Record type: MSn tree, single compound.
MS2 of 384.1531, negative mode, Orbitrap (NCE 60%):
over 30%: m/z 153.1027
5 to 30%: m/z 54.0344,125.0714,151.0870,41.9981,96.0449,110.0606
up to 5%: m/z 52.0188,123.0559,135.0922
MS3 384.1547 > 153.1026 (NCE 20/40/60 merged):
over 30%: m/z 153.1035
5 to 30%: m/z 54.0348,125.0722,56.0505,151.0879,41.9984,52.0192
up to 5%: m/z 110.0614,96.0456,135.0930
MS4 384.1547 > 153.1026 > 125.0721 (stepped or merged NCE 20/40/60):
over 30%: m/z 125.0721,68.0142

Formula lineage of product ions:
C18H21F3N3O3- -(C10H8F3NO2)-> C8H13N2O- -(C2H4)-> C6H9N2O-
Adduct: [M-H]-
Formula: C18H22F3N3O3
Smiles: O=C(NC1CC1)C1CCCN1C(=O)NCCc1ccc(OC(F)(F)F)cc1
